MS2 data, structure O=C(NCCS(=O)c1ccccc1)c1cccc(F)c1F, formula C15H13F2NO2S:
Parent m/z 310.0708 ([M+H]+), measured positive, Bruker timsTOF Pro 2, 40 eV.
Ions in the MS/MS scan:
m/z 113.0201[5] C6H3F2+; 141.0152[100] C7H3F2O+; 184.0576[43] C9H8F2NO+.
